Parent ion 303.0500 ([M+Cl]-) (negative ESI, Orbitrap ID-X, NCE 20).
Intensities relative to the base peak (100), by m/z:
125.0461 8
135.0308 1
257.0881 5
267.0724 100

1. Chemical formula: C10H12N4O5
2. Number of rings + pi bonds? 7
3. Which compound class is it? Nucleosides, nucleotides, and analogues > Pyrazolo3,4-dpyrimidine glycosides
4. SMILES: OCC1OC(n2ncc3c(O)ncnc32)C(O)C1O
